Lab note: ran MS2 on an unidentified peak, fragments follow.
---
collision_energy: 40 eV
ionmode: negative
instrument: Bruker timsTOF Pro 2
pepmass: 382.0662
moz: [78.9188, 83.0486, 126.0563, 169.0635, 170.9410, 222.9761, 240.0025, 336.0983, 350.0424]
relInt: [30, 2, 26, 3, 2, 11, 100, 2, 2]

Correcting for [M-H]-, the parent compound comes out at 382.0662 + 1.0073 = 383.0735 Da.
The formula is C17H22BrNO4 (+0.7 ppm, RDBE 7).
Fragment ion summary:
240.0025 C10H11BrNO-, loss of C7H10O3
222.9761 C10H8BrO-, loss of C7H13NO3
126.0563 C6H8NO2-, loss of C11H13BrO2
78.9188 Br-, loss of C17H21NO4; bromide
Which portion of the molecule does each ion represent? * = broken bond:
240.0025 *Oc1ccc(Br)cc1C1CCCN1*
222.9761 *CCC(*)c1cc(Br)ccc1OC
Candidate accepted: COc1ccc(Br)cc1C1CCCN1C(=O)CC(C)CC(=O)O, C17H22BrNO4.
